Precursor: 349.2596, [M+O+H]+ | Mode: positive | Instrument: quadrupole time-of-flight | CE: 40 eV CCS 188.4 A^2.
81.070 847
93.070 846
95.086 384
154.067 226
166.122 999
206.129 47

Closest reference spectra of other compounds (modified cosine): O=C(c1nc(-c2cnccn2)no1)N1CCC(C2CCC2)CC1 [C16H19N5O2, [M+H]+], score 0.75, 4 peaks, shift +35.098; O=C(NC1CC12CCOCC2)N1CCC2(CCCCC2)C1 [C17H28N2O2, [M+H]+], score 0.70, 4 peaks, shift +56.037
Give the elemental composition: C19H32N4O
Parent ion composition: C19H33N4O2+
Assigned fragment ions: 166.122 C10H16NO+, 93.070 C7H9+, 81.070 C6H9+
double_bond_equivalents: 6
Proposed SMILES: C1(C)CCN(C(=O)Nc2cnn(CC(C)C)c2CC)CC12CCC2
Known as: N-[5-ethyl-1-(2-methylpropyl)-1H-pyrazol-4-yl]-9-methyl-6-azaspiro[3.5]nonane-6-carboxamide
